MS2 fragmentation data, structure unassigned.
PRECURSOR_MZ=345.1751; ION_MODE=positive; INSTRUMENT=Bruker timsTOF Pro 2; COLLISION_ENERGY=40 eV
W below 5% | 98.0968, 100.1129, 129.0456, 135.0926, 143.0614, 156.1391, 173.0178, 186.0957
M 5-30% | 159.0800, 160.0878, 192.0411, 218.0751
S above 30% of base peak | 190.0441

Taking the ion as [M+H]+, the neutral mass is 345.1751 - 1.0073 = 344.1678 Da.
Accurate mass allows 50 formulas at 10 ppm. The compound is C18H24N4OS (+2.2 ppm, 9 rings plus double bonds).
Peak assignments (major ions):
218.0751 C11H12N3S+, loss of C7H13NO
190.0441 C9H8N3S+, loss of C9H17NO
160.0878 C9H10N3+, loss of C9H15NOS
129.0456 C8H5N2+, loss of C10H20N2OS
Rough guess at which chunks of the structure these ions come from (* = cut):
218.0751 *C(C)SCc1nc(N)c2ccccc2n1
190.0441 *SCc1nc(N)c2ccccc2n1
160.0878 *Cc1nc(N)c2ccccc2n1
129.0456 *c1nc(*)c2ccccc2n1
ID: CC1CCN(C(=O)C(C)SCc2nc(N)c3ccccc3n2)CC1  FORMULA: C18H24N4OS
